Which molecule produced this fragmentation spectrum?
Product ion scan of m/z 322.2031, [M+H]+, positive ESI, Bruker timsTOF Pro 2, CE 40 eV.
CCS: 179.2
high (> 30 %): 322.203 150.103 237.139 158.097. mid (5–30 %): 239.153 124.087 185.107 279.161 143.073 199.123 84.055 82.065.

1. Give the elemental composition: C19H23N5
2. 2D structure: Cc1nc2ccccc2c(N2CCC(c3nncn3C)CC2)c1C
3. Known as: 2,3-dimethyl-4-[4-(4-methyl-4H-1,2,4-triazol-3-yl)piperidin-1-yl]quinoline
